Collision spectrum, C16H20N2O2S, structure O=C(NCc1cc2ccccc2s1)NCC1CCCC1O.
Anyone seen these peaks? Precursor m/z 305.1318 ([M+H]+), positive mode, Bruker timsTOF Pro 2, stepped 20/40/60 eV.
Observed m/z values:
79.0550 (3, C6H7+), 81.0709 (8, C6H9+), 98.0973 (15, C6H12N+), 103.0552 (4), 116.1079 (15, C6H14NO+), 147.0267 (100, C9H7S+), 153.1030 (8, C8H13N2O+), 287.1221 (16, C16H19N2OS+), 305.1326 (6, C16H21N2O2S+)
CCS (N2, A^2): 247.0
